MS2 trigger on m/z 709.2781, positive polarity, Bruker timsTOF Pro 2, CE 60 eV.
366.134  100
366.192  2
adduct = [2M+Na]+
neutral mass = 343.1445
formula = C17H18FN5O2
